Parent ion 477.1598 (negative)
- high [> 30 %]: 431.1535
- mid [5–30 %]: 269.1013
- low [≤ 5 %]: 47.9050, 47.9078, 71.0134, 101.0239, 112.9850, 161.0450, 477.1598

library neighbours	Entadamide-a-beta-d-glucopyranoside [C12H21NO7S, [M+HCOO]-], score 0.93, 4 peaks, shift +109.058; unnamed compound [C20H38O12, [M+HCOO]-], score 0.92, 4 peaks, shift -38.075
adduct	[M+HCOO]-
formula	C19H28O11
neutral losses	CH2O2 (formic acid from the adduct) to 431.1535
class	Organic oxygen compounds > Organooxygen compounds > Carbohydrates and carbohydrate conjugates
groups	alcohol, glycoside, benzene ring
smiles	OCC1OC(OCC2OC(OCc3ccccc3)C(O)C(O)C2O)C(O)C(O)C1O
name	Benzyl gentiobioside
main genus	Prunus
instrument	Orbitrap ID-X
collision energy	NCE 15%
